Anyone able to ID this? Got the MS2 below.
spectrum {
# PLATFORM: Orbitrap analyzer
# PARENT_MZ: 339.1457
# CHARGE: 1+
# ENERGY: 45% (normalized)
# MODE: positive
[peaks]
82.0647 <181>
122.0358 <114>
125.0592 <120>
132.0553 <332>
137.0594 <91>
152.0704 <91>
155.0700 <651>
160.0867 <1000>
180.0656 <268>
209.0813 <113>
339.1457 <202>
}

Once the [M+H]+ adduct is accounted for, M = 339.1457 - 1.0073 = 338.1384 Da.
Filtering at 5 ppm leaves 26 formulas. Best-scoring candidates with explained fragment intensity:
C18H18N4O3 +1.6 ppm, 100%
C15H19FN4O4 -1.8 ppm, 100%
C13H19ClN8O +4.1 ppm, 87%
C12H19N8O2P +4.6 ppm, 87%
Tied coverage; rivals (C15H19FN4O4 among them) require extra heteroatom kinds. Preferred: C18H18N4O3, +1.6 ppm, RDBE 12.
So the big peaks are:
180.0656 C9H10NO3+, loss of C9H9N3
160.0867 C9H10N3+, loss of C9H9NO3
152.0704 C8H10NO2+, loss of C10H9N3O
137.0594 C8H9O2+, loss of C10H10N4O
132.0553 C7H6N3+, loss of C11H13NO3
125.0592 C7H9O2+, loss of C11H10N4O
Our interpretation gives 2-cyclopropyl-N-(3,5-dimethoxyphenyl)imidazo[1,2-b]pyridazine-6-carboxamide (C18H18N4O3): COc1cc(NC(=O)c2ccc3nc(C4CC4)cn3n2)cc(OC)c1
